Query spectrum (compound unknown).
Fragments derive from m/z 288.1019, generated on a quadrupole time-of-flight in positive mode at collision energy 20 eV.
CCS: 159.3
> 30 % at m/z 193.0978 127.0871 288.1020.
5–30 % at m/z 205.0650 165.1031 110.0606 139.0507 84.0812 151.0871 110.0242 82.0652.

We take [M+H]+, so the intact neutral weighs 288.1019 - 1.0073 = 287.0946 Da.
Elemental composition C11H17N3O4S (+2.3 ppm, RDBE 5), picked from 38 formulas within 10 ppm.
Fragment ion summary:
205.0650 C7H13N2O3S+, loss of C4H5NO
193.0978 C10H13N2O2+, loss of CH5NO2S
165.1031 C9H13N2O+, loss of C2H5NO3S
127.0871 C6H11N2O+, loss of C5H7NO3S
110.0606 C6H8NO+, loss of C5H10N2O3S
The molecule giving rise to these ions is o1nc(C(=O)N2CCCC(NS(C)(=O)=O)C2)cc1C (C11H17N3O4S).
Without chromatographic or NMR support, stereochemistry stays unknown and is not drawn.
